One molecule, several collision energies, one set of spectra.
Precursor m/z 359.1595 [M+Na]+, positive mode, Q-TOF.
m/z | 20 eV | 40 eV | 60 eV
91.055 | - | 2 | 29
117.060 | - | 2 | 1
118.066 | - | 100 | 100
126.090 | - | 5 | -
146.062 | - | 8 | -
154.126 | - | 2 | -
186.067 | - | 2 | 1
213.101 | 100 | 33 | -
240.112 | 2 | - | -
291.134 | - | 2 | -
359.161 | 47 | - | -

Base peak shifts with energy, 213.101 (C11H14N2NaO+) first, then 118.066 (C8H8N+) at the top of the ramp.
fragments: 213.101 C11H14N2NaO+, 118.066 C8H8N+, 91.055 C7H7+
formula: C18H20N6O
smiles: n1nnc(CNc2ccccc2CC(=O)N(C)C)n1-c1ccccc1
